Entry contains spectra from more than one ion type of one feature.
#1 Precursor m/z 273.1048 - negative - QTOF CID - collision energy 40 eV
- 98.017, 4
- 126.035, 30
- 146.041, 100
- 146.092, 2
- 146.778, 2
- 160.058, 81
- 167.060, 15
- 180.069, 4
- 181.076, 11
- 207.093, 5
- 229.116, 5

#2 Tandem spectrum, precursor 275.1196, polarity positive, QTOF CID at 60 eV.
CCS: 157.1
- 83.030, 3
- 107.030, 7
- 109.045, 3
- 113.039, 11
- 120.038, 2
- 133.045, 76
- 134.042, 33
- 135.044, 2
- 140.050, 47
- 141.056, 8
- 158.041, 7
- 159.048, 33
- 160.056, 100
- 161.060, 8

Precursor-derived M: 274.1121 from 273.1048 as [M-H]-; 274.1123 from 275.1196 as [M+H]+.
Composition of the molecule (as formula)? C15H15FN2O2
Can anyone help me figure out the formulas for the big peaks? from the [M-H]- precursor, 229.116 C14H14FN2-, 207.093 C14H11N2-, 160.058 C10H7FN-, 146.041 C9H5FN-, 126.035 C9H4N-
In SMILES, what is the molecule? c1ccnc2c(CN3CCC(C(=O)O)C3)cc(F)cc12
